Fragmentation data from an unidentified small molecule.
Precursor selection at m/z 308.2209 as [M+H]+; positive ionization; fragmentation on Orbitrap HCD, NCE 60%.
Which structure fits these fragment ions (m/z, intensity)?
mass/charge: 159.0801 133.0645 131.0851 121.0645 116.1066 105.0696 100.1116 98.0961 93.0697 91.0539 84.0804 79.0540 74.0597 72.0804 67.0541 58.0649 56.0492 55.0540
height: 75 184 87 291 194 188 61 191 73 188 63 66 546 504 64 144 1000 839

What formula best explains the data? C18H29NO3. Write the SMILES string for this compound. CC(C)NCC(O)COc1ccc(CCOCC2CC2)cc1. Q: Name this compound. Levobetaxolol.
